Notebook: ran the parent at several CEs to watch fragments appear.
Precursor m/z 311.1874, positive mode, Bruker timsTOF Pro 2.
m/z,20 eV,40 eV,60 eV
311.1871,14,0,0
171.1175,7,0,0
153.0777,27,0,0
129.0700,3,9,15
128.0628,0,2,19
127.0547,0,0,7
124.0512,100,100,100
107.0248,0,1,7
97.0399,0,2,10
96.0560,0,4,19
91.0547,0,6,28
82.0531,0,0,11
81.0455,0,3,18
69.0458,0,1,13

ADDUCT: [M+H]+
FORMULA: C18H22N4O
SMILES: Cn1cc(NC(=O)N2CC3CCCCC32c2ccccc2)cn1
